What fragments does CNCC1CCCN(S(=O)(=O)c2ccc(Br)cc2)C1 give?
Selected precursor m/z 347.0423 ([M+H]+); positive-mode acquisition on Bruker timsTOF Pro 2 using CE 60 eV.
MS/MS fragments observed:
{74.015, 2} = C6H2+|{75.024, 5} = C6H3+|{76.031, 8} = C6H4+|{82.065, 30} = C5H8N+|{96.081, 11} = C6H10N+|{154.950, 100} = C6H4Br+|{182.957, 6}|{184.954, 8}|{218.910, 5} = C6H4BrO2S+
